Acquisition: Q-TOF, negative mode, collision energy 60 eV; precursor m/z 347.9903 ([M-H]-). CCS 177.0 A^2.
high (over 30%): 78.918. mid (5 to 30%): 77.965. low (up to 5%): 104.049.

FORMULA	C12H16BrNO4S
PRECURSOR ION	C12H15BrNO4S-
RDBE	5
SMILES	C(=O)(O)C(NS(=O)(=O)c1cc(C)ccc1Br)C(C)C
